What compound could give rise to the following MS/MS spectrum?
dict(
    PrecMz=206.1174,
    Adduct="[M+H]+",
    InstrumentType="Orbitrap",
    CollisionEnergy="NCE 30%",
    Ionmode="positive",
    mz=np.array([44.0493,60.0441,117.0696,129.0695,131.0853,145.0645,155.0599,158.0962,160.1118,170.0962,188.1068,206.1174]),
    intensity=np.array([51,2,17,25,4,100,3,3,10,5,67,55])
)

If [M+H]+ is correct, the neutral compound is 206.1174 - 1.0073 = 205.1101 Da.
For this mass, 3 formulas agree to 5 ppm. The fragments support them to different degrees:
C12H15NO2 -0.8 ppm, 97%
C7H16ClN5 +3.4 ppm, 18%
C5H15N7S -4.1 ppm, 18%
Since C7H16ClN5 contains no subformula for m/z 188.1068, and C12H15NO2 yields C12H14NO+, the latter is preferred.
Top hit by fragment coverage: C12H15NO2 [-0.8 ppm, RDBE 6]
Given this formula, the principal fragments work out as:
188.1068 C12H14NO+, loss of water (H2O)
170.0962 C12H12N+, loss of two waters (H4O2)
160.1118 C11H14N+, loss of formic acid (or H2O + CO) (CH2O2)
145.0645 C10H9O+, loss of C2H7NO
131.0853 C10H11+, loss of C2H5NO2
129.0695 C10H9+, loss of C2H7NO2
117.0696 C9H9+, loss of C3H7NO2
44.0493 C2H6N+, loss of C10H10O2
Bond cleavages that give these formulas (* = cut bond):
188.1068 *C(=O)C1CN(C)CC1c1ccccc1
160.1118 *C1CN(C)CC1c1ccccc1
What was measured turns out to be CN1CC(C(=O)O)C(c2ccccc2)C1, i.e. C12H15NO2.
